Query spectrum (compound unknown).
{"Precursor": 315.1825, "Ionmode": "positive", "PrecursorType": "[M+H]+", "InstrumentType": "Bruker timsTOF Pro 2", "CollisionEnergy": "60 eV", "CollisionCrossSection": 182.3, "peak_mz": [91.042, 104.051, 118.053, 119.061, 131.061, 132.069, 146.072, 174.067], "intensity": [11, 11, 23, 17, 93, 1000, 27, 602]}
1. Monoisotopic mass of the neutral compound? 314.1743
2. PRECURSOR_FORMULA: C17H23N4O2+
3. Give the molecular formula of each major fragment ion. 174.067 C9H8N3O+; 132.069 C8H8N2+; 131.061 C8H7N2+
4. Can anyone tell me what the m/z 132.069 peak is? C8H8N2+
5. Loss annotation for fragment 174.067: C8H15NO
6. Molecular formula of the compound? C17H22N4O2
7. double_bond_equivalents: 9
8. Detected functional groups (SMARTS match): urea, pyridine, morpholine, imidazole
9. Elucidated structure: n1ccn2ccc(CNC(=O)N3CCOC4(CCCC4)C3)cc12
10. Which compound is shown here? N-({imidazo[1,2-a]pyridin-7-yl}methyl)-6-oxa-9-azaspiro[4.5]decane-9-carboxamide
